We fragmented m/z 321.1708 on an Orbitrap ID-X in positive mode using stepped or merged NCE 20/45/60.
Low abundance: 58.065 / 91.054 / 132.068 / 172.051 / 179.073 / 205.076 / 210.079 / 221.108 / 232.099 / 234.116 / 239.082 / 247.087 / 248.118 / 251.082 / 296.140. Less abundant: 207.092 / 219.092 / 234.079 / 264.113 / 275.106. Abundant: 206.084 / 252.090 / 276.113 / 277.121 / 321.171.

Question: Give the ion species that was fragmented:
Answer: [M+H]+
Question: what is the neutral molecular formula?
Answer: C19H20N4O
Question: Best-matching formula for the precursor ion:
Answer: C19H21N4O+
Question: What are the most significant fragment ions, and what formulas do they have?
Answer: 277.121 C17H15N3O+, 276.113 C17H14N3O+, 206.084 C14H10N2+
Question: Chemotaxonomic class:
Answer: Organoheterocyclic compounds > Benzimidazoles > Phenylbenzimidazoles
Question: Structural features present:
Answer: lactam; tertiary amine; benzene ring; imidazole
Question: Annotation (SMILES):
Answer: CN(C)Cc1ccc(-c2nc3cccc4c3n2CCNC4=O)cc1
